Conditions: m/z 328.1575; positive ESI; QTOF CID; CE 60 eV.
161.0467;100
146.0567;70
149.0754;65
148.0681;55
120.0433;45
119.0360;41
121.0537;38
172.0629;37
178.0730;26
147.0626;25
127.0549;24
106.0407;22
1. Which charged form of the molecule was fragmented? [M+H]+
2. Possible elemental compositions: C17H18FN5O (+2.1 ppm), C9H19F6N5O (+2.6 ppm), C13H27Cl2N3O2 (+6.7 ppm), C14H24F3NO2S (+6.8 ppm); 35 CHNOPSFCl formulas within 10 ppm
3. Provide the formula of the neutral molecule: C17H18FN5O
4. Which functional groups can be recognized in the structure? alcohol, benzene ring, pyrrolidine, imidazole, pyrimidine, aryl fluoride
5. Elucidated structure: CCn1cnc2c(N3CC(O)CC3c3cccc(F)c3)ncnc21
6. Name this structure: 1-(9-ethyl-9H-purin-6-yl)-5-(3-fluorophenyl)pyrrolidin-3-ol
